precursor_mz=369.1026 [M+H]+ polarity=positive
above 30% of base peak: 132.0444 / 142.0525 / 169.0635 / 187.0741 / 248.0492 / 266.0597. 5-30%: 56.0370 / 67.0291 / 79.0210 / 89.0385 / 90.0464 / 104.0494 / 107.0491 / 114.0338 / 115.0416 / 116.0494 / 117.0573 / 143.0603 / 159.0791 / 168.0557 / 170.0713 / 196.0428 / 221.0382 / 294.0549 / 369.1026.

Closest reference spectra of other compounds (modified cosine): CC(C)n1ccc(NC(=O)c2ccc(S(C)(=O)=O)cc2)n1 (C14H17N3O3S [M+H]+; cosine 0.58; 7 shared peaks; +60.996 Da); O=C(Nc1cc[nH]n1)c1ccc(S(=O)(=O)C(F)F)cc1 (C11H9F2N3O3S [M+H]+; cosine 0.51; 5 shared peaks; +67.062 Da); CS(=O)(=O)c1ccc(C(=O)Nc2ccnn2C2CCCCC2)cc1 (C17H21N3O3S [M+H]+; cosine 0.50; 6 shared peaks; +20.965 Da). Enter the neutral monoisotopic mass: 368.0943. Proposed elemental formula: C18H16N4O3S. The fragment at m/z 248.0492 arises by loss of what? C7H7NO. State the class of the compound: Benzenoids > Benzene and substituted derivatives > Anilides. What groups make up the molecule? amide, sulfone, benzene ring. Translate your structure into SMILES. CS(=O)(=O)c1ccc(-c2cnc(N)c(C(=O)Nc3ccccc3)n2)cc1. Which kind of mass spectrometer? Orbitrap ID-X, MSn scans merged into one pseudo-MS2. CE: merged NCE 20/30/40/60.
